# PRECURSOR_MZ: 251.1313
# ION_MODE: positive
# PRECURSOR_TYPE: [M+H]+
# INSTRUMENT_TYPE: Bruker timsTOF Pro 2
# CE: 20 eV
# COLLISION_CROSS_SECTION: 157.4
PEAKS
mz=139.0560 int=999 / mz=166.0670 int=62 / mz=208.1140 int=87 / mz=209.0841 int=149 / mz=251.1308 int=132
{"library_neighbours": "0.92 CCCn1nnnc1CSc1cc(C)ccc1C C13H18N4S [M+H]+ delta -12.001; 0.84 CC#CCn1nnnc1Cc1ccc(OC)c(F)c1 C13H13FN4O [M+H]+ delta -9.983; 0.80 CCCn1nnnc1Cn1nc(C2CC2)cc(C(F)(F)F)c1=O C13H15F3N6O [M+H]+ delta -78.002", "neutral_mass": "250.1230", "formula": "C12H15FN4O", "smiles": "CCCn1nnnc1Cc1ccc(OC)c(F)c1"}
